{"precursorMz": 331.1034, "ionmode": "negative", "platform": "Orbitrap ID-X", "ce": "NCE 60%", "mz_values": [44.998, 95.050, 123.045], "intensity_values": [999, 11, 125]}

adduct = [M+HCOO]-
neutral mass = 286.1053
candidate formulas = C13H18O7 (-0.2 ppm), C9H14F4N4O2 (-0.3 ppm), C14H17ClF2N2 (+1.3 ppm), C14H14N4O3 (-4.9 ppm); 18 CHNOPSFCl formulas within 5 ppm
formula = C13H18O7
precursor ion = C14H19O9-
fragments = 123.045 C7H7O2-, 44.998 CHO2-
class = Organic oxygen compounds > Organooxygen compounds > Carbohydrates and carbohydrate conjugates
smiles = c1cc(CO)ccc1OC1OC(CO)C(O)C(O)C1O
name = Gastrodin
reported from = Gastrodia elata, Gymnadenia conopsea and others
